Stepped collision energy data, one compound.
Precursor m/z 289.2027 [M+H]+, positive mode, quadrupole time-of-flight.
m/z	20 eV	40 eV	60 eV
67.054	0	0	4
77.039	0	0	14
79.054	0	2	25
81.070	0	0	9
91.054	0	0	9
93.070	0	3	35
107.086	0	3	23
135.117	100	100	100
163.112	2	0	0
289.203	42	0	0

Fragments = 135.117 C10H15+; 107.086 C8H11+; 93.070 C7H9+; 79.054 C6H7+
Formula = C16H24N4O
Smiles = CN(Cc1ncnn1C)C(=O)C12CC3CC(CC(C3)C1)C2
